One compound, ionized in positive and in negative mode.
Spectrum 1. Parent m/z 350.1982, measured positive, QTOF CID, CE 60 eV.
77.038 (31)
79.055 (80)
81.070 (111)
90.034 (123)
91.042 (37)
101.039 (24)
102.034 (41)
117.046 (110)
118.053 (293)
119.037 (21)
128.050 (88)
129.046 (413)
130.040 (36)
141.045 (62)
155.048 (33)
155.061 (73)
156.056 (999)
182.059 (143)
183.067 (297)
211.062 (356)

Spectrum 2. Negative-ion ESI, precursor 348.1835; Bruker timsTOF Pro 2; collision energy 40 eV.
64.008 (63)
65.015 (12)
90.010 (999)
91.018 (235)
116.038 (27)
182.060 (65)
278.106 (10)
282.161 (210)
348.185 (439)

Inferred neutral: 349.1909 from 350.1982 as [M+H]+, 349.1908 from 348.1835 as [M-H]-
Question: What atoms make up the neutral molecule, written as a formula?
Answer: C20H23N5O
Question: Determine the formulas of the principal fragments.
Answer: from the [M-H]- precursor, 91.018 C6H3O-, 90.010 C4N3-, 64.008 C3N2-
Question: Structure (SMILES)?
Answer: c1cc(-n2ncc(C#N)c2N)ccc1C(=O)N1CCCC1C1CCCC1
